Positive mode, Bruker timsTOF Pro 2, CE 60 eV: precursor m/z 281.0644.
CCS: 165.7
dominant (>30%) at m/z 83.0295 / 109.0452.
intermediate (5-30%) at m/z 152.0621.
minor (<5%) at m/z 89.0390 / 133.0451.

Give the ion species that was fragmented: [M+H]+. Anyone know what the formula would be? C14H13FO3S. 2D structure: CS(=O)(=O)c1ccc(OCc2ccccc2F)cc1. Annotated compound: 1-[(2-fluorophenyl)methoxy]-4-methanesulfonylbenzene.
